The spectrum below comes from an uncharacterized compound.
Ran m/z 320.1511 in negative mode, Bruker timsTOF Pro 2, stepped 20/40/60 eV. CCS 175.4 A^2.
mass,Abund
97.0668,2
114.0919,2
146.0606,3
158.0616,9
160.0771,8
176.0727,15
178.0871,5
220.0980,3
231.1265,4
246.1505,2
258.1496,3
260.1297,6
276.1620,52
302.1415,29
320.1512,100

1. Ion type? [M-H]-
2. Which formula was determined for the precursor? C17H22NO5-
3. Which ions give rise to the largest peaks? 302.1415 C17H20NO4-, 276.1620 C16H22NO3-, 176.0727 C10H10NO2-, 160.0771 C10H10NO-, 158.0616 C10H8NO-
4. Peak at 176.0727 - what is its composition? C10H10NO2-
5. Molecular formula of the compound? C17H23NO5
6. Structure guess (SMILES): CC(C)(CC(=O)O)CC(=O)NCc1ccc2c(c1)OCCCO2
